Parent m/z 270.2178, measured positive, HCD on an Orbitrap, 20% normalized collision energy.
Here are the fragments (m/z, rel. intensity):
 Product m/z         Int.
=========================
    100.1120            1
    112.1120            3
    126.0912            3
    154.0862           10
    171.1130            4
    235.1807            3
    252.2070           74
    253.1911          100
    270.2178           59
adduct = [M+H]+
neutral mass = 269.2103
formula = C14H27N3O2
fragments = 253.1911 C14H25N2O2+; 252.2070 C14H26N3O+; 171.1130 C8H15N2O2+; 154.0862 C8H12NO2+; 126.0912 C7H12NO+
rdbe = 3
smiles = CCC(N)(CC)CNC(=O)C12CNCC1CCOC2
